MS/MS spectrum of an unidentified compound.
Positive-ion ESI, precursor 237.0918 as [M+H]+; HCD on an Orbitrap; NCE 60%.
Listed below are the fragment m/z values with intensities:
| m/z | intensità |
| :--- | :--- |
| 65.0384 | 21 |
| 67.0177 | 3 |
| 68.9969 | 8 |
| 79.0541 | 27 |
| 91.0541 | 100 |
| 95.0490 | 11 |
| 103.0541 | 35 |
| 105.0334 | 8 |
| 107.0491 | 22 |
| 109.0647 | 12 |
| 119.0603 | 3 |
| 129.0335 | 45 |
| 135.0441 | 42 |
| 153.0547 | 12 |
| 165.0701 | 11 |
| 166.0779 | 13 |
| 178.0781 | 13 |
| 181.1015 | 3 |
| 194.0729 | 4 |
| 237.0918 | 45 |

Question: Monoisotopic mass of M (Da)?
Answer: 236.0837
Question: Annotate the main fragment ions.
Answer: 129.0335 C9H5O+, 103.0541 C8H7+, 79.0541 C6H7+
Question: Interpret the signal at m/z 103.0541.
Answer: C8H7+
Question: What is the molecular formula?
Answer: C16H12O2
Question: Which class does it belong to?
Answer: Flavonoids / Flavones
Question: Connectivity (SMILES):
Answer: Cc1ccc2oc(-c3ccccc3)cc(=O)c2c1
Question: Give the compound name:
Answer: 6-Methylflavone
